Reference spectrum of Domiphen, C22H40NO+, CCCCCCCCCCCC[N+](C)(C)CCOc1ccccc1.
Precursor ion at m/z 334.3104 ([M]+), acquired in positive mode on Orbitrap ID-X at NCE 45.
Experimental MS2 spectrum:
41.0386=4.3  43.0542=5.7  44.0494=3.9  57.0698=22.6  58.0650=100.0  70.0650=3.1  71.0853=7.5  72.0806=99.2  85.1010=2.5  93.0697=9.7  121.0646=20.3  164.1068=4.5  166.1224=26.1  212.2371=2.7  214.2525=7.5  334.3098=28.0
